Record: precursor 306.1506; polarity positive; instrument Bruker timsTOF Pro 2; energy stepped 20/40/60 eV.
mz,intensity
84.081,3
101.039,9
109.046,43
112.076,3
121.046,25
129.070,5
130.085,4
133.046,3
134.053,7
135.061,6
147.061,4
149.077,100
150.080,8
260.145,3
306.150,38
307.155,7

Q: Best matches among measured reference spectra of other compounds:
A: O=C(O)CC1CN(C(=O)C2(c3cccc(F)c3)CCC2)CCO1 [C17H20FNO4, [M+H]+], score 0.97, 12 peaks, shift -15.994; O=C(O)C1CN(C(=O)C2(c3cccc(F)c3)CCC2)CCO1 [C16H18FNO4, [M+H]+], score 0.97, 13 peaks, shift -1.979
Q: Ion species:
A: [M+H]+
Q: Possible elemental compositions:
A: C17H20FNO3 (+2.0 ppm), C13H19N7S (+3.5 ppm), C17H23NO2S (-5.3 ppm); 27 CHNOPSFCl formulas within 10 ppm
Q: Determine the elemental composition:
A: C17H20FNO3
Q: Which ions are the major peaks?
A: 149.077 C10H10F+, 135.061 C9H8F+, 134.053 C9H7F+, 121.046 C8H6F+, 109.046 C7H6F+
Q: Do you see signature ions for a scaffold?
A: 109.046 = fluorobenzyl
Q: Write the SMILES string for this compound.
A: C1CN(C(=O)C2(c3cccc(F)c3)CCC2)CC1(C)C(=O)O
